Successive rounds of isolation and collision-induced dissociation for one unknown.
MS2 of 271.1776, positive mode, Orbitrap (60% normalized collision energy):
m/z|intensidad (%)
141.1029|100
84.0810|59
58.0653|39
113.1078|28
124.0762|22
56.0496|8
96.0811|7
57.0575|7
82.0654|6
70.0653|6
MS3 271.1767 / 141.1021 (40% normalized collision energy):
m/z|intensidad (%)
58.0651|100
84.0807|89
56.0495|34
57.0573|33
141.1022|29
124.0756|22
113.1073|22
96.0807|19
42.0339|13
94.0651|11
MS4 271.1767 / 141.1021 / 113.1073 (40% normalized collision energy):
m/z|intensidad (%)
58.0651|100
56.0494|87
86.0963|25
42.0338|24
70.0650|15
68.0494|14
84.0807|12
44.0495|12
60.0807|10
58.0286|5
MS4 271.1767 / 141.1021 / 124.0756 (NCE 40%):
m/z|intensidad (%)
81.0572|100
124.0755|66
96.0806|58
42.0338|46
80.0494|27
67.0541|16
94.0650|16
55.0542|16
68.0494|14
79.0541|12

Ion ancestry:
C12H23N4O3+, minus C5H10N2O2 gives C7H13N2O+, minus CO gives C6H13N2+
C12H23N4O3+, minus C5H10N2O2 gives C7H13N2O+, minus H3N gives C7H10NO+
{"adduct": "[M+H]+", "formula": "C12H22N4O3", "smiles": "CC(C)NC(=O)NC(=O)C(C)N(C)C1CCNC1=O"}
